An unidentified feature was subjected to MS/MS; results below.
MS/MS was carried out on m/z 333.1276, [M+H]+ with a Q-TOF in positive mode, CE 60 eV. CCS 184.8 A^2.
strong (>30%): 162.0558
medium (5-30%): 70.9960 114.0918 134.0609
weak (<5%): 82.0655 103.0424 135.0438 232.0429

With [M+H]+ as the ion type, we get M = 333.1276 - 1.0073 = 332.1203.
Formula: C17H20N2O3S, +2.6 ppm, RDBE 9 (one of 75 candidates at 10 ppm).
Interpreting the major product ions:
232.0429 C12H10NO2S+, loss of C5H11NO
114.0918 C6H12NO+, loss of C11H9NO2S
Substructures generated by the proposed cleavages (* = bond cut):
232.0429 *Cc1csc(-c2ccc(C(=O)OC)cc2)n1
114.0918 *CN1CCC(O)CC1
The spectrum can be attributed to methyl 4-{4-[(4-hydroxypiperidin-1-yl)methyl]-1,3-thiazol-2-yl}benzoate, C17H20N2O3S, COC(=O)c1ccc(-c2nc(CN3CCC(O)CC3)cs2)cc1.
